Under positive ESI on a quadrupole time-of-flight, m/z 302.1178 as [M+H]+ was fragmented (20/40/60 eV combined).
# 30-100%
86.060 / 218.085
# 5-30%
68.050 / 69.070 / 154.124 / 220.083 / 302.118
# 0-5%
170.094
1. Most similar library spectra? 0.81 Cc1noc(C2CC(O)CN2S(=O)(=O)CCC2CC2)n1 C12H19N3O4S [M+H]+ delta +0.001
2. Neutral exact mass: 301.1096
3. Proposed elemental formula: C12H19N3O4S
4. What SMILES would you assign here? Cc1noc(C2CC(O)CN2S(=O)(=O)CC2CCC2)n1
